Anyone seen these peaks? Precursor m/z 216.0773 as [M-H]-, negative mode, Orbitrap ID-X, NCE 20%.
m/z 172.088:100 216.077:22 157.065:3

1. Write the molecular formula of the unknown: C11H11N3O2
2. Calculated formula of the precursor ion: C11H10N3O2-
3. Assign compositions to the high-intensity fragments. 172.088 C10H10N3-
4. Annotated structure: Cc1nnc(-c2ccc(C(=O)O)cc2)n1C
